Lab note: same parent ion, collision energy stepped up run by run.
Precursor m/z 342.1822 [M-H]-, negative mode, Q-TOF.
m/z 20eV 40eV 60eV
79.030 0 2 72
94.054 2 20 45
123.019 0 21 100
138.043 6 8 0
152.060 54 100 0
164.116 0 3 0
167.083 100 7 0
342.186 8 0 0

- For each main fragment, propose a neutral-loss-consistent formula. 167.083 C8H11N2O2-, 152.060 C7H8N2O2-, 94.054 C5H6N2-, 79.030 C4H3N2-
- Suggest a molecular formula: C19H25N3O3
- Top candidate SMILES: CCOC(=O)c1cc(NC(=O)NC(C)CCc2ccccc2)cn1C
